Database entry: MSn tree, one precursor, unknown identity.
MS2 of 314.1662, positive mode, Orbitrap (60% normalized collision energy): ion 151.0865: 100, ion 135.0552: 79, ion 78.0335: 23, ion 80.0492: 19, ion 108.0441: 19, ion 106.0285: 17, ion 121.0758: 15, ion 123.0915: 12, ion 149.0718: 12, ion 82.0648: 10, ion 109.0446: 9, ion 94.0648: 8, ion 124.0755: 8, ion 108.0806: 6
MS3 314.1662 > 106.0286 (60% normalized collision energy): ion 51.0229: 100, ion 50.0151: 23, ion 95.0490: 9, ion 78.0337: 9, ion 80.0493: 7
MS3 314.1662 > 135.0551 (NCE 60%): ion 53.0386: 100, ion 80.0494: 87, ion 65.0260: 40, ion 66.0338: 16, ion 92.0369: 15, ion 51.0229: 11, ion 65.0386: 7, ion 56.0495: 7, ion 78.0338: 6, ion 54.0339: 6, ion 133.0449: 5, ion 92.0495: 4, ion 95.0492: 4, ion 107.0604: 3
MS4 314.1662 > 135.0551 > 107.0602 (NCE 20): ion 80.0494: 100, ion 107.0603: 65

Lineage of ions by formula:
C18H21FN3O+ -(C12H17FN2)-> C6H4NO+
C18H21FN3O+ -(C11H14FN)-> C7H7N2O+ -(CO)-> C6H7N2+
adduct	[M+H]+
formula	C18H20FN3O
smiles	CN(C)c1ccc(C(=O)N2CCC(c3ccccc3F)C2)cn1
